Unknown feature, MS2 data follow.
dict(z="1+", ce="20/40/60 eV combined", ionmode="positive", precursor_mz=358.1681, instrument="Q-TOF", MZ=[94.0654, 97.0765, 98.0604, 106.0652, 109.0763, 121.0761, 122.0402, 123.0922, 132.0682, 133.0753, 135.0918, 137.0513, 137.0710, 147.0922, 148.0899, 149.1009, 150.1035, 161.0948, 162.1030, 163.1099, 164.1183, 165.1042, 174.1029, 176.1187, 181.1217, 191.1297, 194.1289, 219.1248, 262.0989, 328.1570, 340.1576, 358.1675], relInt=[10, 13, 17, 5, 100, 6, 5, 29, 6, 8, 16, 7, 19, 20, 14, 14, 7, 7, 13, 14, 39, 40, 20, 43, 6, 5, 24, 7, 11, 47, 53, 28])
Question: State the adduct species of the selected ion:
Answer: [M+H]+
Question: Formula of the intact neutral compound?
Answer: C18H20FN5O2
Question: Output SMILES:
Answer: Cc1nn(C)cc1C1OCCC1NCc1nc(-c2ccccc2F)no1
